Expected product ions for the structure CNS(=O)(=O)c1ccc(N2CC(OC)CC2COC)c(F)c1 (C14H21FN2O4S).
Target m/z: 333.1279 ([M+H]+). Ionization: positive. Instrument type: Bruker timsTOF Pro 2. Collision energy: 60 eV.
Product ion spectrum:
175.080 ... 1.00, 109.046 ... 0.61, 136.056 ... 0.60, 174.072 ... 0.54, 148.057 ... 0.43, 135.048 ... 0.28, 123.049 ... 0.27, 134.041 ... 0.24, 215.029 ... 0.18, 121.033 ... 0.17, 154.066 ... 0.16, 107.030 ... 0.15, 133.046 ... 0.13, 160.056 ... 0.13, 122.040 ... 0.10, 116.050 ... 0.10
